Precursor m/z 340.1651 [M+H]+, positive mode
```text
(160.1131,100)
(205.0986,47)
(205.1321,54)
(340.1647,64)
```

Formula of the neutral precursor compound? C19H21N3O3. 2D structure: Cc1ccnc(O)c1C(=O)NC1CCCN(Cc2ccccc2)C1=O. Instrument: Bruker timsTOF Pro 2. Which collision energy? 20 eV. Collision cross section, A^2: 263.7.
